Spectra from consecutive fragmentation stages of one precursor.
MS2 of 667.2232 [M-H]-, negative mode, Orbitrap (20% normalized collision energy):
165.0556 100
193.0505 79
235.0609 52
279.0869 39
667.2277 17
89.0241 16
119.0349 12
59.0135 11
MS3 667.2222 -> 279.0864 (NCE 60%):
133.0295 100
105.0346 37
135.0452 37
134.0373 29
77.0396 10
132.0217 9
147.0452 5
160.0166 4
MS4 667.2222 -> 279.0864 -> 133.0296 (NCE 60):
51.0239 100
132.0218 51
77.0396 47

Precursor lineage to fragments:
C31H39O16- -(C17H24O10)-> C14H15O6- -(C6H10O4)-> C8H5O2-
FORMULA: C31H40O16
CLASS: Lipids and lipid-like molecules > Prenol lipids > Terpene glycosides
NAME: Scropheanoside I
SMILES: COc1ccc(C=CC(=O)OC2C(C)OC(OC3C=C(CO)C4C(OC5OC(CO)C(O)C(O)C5O)OC=CC34)C(O)C2O)cc1O
